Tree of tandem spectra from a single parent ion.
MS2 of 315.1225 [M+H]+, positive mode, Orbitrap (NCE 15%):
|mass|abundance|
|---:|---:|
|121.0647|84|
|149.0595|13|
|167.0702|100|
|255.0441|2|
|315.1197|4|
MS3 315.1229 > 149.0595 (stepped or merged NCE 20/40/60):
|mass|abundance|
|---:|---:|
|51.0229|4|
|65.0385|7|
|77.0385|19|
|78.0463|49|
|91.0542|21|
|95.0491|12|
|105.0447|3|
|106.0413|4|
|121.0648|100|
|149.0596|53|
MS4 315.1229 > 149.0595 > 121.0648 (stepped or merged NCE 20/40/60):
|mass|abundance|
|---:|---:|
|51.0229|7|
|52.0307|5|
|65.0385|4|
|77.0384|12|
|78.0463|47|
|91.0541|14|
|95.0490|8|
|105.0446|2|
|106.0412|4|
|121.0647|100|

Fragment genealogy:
C18H19O5+ -(C9H10O3)-> C9H9O2+ -(CO)-> C8H9O+
- What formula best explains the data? C18H18O5
- Compound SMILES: COc1ccc(CC(=O)OCC(=O)c2ccc(OC)cc2)cc1
- Name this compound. 2-(4-methoxyphenyl)-2-oxoethyl (4-methoxyphenyl)acetate
